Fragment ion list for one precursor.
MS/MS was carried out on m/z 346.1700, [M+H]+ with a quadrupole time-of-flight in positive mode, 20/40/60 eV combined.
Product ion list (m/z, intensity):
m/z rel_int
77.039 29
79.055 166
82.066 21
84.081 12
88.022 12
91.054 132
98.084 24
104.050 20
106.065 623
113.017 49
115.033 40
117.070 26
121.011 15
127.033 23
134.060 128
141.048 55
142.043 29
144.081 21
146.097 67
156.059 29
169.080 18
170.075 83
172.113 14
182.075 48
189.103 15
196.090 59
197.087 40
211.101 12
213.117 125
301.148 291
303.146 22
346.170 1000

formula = C17H23N5OS
groups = amide, tertiary amine, aniline nitrogen, benzene ring
smiles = CCc1nsc(N2CCCN(C(C(N)=O)c3ccccc3)CC2)n1
